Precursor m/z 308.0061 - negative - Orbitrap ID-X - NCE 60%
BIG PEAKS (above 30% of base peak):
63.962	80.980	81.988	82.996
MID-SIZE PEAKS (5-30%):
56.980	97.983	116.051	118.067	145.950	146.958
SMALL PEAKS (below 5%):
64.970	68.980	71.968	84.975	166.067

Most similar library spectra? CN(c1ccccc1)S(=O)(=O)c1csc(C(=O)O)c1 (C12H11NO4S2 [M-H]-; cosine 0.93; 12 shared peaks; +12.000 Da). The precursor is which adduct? [M-H]-. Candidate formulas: C13H11NO4S2 (+1.4 ppm), C7H8ClF4N3O4 (-1.8 ppm), C15H13Cl2NS (-3.9 ppm), C12H7NO9 (+4.2 ppm); 33 CHNOPSFCl formulas within 5 ppm. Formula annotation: C13H11NO4S2. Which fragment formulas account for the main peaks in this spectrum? 82.996 C4H3S-, 80.980 C4HS-, 63.962 O2S-. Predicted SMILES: s1cc(S(=O)(=O)N2CCc3ccccc32)cc1C(=O)O.
